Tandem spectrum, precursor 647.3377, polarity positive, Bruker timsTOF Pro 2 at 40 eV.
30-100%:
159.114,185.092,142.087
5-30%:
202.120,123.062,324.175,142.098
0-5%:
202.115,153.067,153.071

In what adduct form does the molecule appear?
[2M+H]+
Identify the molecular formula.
C16H22FN3O3
Main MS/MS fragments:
202.120 C8H16N3O3+; 185.092 C8H13N2O3+; 159.114 C7H15N2O2+; 142.098 C6H12N3O+; 142.087 C7H12NO2+
SMILES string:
COC(=O)N1CCCC(NC(=O)NC(C)c2ccc(F)cc2)C1
Name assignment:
methyl 3-({[1-(4-fluorophenyl)ethyl]carbamoyl}amino)piperidine-1-carboxylate
